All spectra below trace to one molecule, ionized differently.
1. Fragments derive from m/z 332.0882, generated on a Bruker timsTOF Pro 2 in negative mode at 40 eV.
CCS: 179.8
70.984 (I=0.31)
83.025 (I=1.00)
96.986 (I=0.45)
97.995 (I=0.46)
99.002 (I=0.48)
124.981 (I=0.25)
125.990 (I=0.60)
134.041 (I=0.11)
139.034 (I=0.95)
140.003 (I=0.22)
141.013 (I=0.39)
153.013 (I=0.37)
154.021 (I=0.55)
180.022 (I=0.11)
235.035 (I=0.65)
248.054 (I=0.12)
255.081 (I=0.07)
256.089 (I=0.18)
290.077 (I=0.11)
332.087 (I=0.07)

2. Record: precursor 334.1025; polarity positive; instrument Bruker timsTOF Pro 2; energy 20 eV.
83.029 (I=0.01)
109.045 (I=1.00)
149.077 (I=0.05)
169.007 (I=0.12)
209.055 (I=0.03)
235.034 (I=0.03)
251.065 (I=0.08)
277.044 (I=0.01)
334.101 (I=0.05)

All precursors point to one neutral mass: 333.0955 from 332.0882 as [M-H]-, 333.0952 from 334.1025 as [M+H]+.
Question: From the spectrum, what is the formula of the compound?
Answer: C16H16FN3O2S
Question: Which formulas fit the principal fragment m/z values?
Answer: from the [M-H]- precursor, 235.035 C11H8FN2OS-; 139.034 C6H7N2S-; 99.002 C3H3N2S-; 97.995 C3H2N2S-; 96.986 C3HN2S-
Question: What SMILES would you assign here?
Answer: CC(=O)Nc1nc(C(=O)N(Cc2ccc(F)cc2)C2CC2)cs1
